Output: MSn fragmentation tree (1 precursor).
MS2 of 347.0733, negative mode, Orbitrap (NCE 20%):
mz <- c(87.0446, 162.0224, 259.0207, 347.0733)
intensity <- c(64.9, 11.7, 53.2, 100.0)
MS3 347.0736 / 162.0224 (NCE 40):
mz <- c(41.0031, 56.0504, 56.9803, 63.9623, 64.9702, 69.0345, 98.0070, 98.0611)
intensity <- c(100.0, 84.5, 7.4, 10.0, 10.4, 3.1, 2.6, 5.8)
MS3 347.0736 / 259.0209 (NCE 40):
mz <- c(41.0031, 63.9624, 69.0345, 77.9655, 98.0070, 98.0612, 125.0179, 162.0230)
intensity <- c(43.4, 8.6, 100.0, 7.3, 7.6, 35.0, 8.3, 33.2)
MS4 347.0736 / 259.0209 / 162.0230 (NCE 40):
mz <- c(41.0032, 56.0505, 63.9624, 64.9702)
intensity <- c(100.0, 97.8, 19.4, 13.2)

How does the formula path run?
C13H19N2O5S2-, minus C8H11NO2S gives C5H8NO3S-
C13H19N2O5S2-, minus C4H8O2 gives C9H11N2O3S2-, minus C4H3NS gives C5H8NO3S-
Which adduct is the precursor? [M-H]-. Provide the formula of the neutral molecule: C13H20N2O5S2. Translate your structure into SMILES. Cc1ncc(S(=O)(=O)N2CCC(O)(C(C)(C)C(=O)O)CC2)s1.
